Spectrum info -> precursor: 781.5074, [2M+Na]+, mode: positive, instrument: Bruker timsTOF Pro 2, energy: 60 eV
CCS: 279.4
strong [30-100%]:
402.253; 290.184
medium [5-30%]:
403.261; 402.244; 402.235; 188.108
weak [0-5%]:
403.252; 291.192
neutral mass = 379.2583
formula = C19H33N5O3
smiles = CC(C)c1noc(C(NC2CCN(C(=O)N(C)C)CC2)C2CCOCC2)n1
name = N,N-dimethyl-4-{[(oxan-4-yl)[3-(propan-2-yl)-1,2,4-oxadiazol-5-yl]methyl]amino}piperidine-1-carboxamide
